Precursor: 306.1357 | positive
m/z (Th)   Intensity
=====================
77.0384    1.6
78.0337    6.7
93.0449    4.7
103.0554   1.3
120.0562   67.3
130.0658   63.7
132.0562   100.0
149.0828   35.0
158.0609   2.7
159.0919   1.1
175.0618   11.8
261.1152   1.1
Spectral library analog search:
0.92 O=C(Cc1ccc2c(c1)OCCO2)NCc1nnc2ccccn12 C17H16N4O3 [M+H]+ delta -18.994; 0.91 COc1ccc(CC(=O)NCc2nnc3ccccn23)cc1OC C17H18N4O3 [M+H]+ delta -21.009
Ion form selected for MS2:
[M+H]+
Formula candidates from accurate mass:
C17H15N5O (+2.5 ppm), C16H20ClN3O (-3.5 ppm), C12H15F4N5 (+6.8 ppm); 29 CHNOPSFCl formulas within 10 ppm
What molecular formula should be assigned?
C17H15N5O
Single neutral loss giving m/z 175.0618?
C9H9N
SMILES:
O=C(Cc1c[nH]c2ccccc12)NCc1nnc2ccccn12
Instrument:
Bruker timsTOF Pro 2
CE:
40 eV
Collision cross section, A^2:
166.1
